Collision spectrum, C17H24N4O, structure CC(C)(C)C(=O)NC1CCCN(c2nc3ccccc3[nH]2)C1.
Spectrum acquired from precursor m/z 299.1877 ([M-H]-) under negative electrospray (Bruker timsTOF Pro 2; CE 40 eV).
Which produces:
{100.078, 60} (C5H10NO-)
{131.049, 11}
{132.056, 21} (C7H6N3-)
{144.057, 11} (C8H6N3-)
{168.057, 5} (C10H6N3-)
{170.072, 26} (C10H8N3-)
{198.104, 100} (C12H12N3-)
{299.189, 34} (C17H23N4O-)
